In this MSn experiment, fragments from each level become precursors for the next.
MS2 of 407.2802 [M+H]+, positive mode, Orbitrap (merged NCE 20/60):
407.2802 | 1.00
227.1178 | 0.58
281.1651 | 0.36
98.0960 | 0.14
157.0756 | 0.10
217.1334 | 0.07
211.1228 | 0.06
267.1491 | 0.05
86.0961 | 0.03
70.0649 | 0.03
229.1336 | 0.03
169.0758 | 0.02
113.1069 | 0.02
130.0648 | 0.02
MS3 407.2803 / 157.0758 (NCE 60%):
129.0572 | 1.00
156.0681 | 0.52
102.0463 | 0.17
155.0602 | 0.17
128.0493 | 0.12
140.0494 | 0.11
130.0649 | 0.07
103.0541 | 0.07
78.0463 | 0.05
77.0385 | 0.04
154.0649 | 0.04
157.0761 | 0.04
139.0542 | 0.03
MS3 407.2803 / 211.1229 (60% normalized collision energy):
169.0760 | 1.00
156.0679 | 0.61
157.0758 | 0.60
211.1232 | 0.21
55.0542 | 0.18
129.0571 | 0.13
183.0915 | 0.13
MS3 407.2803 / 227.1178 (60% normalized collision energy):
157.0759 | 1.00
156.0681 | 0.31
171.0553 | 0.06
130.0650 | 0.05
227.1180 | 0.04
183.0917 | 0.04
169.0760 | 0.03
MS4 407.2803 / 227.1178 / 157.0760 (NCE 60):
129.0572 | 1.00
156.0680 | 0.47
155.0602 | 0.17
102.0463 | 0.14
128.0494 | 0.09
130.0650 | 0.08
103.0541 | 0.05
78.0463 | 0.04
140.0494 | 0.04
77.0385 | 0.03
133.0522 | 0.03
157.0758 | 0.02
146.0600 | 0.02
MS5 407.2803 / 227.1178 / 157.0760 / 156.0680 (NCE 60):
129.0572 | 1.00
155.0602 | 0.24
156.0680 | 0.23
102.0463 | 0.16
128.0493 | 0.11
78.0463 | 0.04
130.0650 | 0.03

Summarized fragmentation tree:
C25H35N4O+, minus C15H26N2O gives C10H9N2+
C25H35N4O+, minus C11H20N2O gives C14H15N2+
C25H35N4O+, minus C11H20N2 gives C14H15N2O+, minus C4H6O gives C10H9N2+, minus H gives C10H8N2+
{"formula": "C25H34N4O", "smiles": "CC(C)N1CCN(CC#CCOC2CCN(c3ccnc4ccccc34)CC2)CC1"}
